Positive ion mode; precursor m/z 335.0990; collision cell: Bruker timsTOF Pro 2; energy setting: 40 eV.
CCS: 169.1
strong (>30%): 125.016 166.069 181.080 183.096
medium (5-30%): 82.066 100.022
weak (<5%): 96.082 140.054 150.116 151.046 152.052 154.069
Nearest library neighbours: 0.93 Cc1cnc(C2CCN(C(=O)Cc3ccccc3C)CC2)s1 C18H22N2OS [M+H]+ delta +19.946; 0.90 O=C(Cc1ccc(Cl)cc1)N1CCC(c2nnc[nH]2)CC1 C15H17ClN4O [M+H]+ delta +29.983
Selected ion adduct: [M+H]+
Neutral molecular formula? C17H19ClN2OS
Key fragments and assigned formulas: 183.096 C9H15N2S+; 166.069 C9H12NS+; 154.069 C8H12NS+; 140.054 C7H10NS+; 100.022 C4H6NS+; 96.082 C6H10N+; 82.066 C5H8N+
Present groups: amide; benzene ring; piperidine; thiazole; aryl chloride
Inferred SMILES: Cc1cnc(C2CCN(C(=O)Cc3ccccc3Cl)CC2)s1
Name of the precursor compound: 2-(2-chlorophenyl)-1-[4-(5-methyl-1,3-thiazol-2-yl)piperidin-1-yl]ethan-1-one
